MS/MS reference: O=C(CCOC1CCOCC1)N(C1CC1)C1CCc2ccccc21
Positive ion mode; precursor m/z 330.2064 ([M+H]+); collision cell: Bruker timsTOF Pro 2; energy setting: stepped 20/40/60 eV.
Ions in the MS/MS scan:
117.0703 100.0 <C9H9+> | 142.0869 45.2 <C7H12NO2+> | 214.1447 40.2 <C11H20NO3+> | 130.0868 29.4 <C6H12NO2+> | 112.0760 24.8 <C6H10NO+> | 115.0545 23.1 <C9H7+> | 91.0543 10.5 <C7H7+> | 70.0651 4.9 <C4H8N+> | 330.2060 4.1 <C20H28NO3+> | 85.0652 2.8 <C5H9O+> | 84.0443 2.1 <C4H6NO+>
